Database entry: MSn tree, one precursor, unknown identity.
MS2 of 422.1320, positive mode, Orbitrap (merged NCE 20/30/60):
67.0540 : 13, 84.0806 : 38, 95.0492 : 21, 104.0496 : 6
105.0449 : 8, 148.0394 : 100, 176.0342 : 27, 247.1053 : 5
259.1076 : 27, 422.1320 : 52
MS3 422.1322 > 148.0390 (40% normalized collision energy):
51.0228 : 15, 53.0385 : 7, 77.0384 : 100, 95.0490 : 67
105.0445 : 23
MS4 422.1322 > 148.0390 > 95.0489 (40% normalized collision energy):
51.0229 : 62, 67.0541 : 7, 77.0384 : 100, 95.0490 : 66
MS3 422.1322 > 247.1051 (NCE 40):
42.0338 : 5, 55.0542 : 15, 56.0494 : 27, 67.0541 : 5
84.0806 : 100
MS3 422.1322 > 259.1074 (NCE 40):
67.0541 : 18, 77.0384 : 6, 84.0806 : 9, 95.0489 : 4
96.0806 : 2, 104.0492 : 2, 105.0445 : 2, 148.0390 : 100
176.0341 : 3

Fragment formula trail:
C20H19F3N3O4+ -(C12H13F3N2O2)-> C8H6NO2+
C20H19F3N3O4+ -(C9H5NO3)-> C11H14F3N2O+
C20H19F3N3O4+ -(C6H4F3NO)-> C14H15N2O3+
Note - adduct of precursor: [M+H]+
What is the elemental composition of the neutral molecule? C20H18F3N3O4
What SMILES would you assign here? FC(F)(F)c1cccc(OCC2CCN(C(=O)Cn3c(=O)oc4ccccc43)C2)n1
